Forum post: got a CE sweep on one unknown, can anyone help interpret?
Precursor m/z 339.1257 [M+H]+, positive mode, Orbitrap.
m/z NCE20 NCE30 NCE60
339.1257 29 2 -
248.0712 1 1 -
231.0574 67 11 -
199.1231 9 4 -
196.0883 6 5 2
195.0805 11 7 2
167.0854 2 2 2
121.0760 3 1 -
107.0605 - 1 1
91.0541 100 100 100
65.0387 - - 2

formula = C20H19ClN2O
smiles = Clc1ccc(OCc2ccccc2)c(CNCc2ccncc2)c1
